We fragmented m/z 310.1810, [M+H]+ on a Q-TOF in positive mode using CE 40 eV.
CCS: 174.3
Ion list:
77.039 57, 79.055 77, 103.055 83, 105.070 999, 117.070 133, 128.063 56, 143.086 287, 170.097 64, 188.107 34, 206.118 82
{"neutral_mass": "309.1729", "precursor_ion": "C20H24NO2+", "fragments": "206.118 C12H16NO2+, 170.097 C12H12N+, 143.086 C11H11+, 117.070 C9H9+, 105.070 C8H9+, 103.055 C8H7+, 79.055 C6H7+, 77.039 C6H5+", "diagnostic_ions": "77.039 = phenyl", "formula": "C20H23NO2", "rdbe": "10", "groups": "carboxylic acid, tertiary amine, benzene ring, piperidine", "smiles": "CC(c1ccccc1)N1CCC(c2ccccc2C(=O)O)CC1"}
